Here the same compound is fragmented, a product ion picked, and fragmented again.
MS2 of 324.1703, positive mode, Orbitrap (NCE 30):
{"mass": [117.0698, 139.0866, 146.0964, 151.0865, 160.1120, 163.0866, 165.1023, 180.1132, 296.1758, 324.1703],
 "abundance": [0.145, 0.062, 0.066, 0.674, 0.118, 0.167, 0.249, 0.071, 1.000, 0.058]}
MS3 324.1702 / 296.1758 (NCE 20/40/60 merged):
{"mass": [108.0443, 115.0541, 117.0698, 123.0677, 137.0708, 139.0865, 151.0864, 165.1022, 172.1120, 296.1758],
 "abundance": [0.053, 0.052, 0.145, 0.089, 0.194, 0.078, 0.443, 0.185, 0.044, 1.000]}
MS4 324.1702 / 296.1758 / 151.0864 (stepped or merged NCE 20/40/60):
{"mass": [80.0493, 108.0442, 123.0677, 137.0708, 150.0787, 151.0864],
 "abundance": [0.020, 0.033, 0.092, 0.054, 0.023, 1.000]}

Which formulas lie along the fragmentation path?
C19H22N3O2+, minus CO gives C18H22N3O+, minus C10H11N gives C8H11N2O+
Which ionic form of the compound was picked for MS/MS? [M+H]+. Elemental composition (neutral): C19H21N3O2. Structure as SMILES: COc1cc(N2CCN(C3Cc4ccccc4C3)CC2=O)ccn1.
